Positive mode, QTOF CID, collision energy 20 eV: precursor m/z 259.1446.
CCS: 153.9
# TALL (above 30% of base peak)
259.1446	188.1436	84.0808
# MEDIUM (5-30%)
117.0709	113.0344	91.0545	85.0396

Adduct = [M+H-NH3]+
Neutral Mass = 275.1634
Formula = C15H21N3O2
Smiles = NC(=O)NC(=O)CN1CCCC1CCc1ccccc1
